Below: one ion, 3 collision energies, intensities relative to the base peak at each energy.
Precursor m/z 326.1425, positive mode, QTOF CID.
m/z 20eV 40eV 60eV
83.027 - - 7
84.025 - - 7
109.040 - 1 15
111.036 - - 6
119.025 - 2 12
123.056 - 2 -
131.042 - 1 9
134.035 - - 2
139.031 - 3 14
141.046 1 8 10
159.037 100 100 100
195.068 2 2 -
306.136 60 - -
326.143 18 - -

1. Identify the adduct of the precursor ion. [M+H]+
2. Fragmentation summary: 306.136 C14H17FN5O2+, 159.037 C6H5F2N2O+, 141.046 C6H6FN2O+, 139.031 C6H4FN2O+, 109.040 C5H5N2O+
3. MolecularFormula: C14H17F2N5O2
4. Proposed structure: c1(C(F)F)c(C(=O)N2CCC(c3nc(C)no3)CC2)cnn1C
